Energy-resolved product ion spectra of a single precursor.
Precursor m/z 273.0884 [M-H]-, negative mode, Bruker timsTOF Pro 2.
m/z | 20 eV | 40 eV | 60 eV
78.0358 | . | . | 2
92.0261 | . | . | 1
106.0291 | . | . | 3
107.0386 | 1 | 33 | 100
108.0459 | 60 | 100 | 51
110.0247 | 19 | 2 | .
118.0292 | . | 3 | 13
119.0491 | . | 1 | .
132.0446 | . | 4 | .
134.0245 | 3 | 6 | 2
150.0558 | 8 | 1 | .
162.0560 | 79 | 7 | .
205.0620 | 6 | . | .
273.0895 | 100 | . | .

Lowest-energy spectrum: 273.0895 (C14H13N2O4-) on top. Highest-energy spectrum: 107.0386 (C6H5NO-) on top.
Fragments	162.0560 C9H8NO2-; 118.0292 C7H4NO-; 110.0247 C5H4NO2-; 108.0459 C6H6NO-; 107.0386 C6H5NO-
Formula	C14H14N2O4
Smiles	O=C(CCNC(=O)c1ccoc1)Nc1ccc(O)cc1
Name	3-[(furan-3-yl)formamido]-N-(4-hydroxyphenyl)propanamide
